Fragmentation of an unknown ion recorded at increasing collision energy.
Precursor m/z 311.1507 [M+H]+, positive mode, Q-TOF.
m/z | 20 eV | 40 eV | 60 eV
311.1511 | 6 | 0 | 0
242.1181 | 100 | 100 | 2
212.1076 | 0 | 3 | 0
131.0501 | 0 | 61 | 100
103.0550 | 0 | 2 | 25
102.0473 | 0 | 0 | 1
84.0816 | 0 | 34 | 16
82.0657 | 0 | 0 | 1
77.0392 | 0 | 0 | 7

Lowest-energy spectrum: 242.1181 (C15H16NO2+) on top. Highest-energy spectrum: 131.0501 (C9H7O+) on top.
fragments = 242.1181 C15H16NO2+; 131.0501 C9H7O+; 103.0550 C8H7+; 84.0816 C5H10N+
formula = C17H18N4O2
name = 2-(1-benzofuran-3-yl)-1-{2-[(1H-1,2,4-triazol-1-yl)methyl]pyrrolidin-1-yl}ethan-1-one
smiles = O=C(Cc1coc2ccccc12)N1CCCC1Cn1cncn1
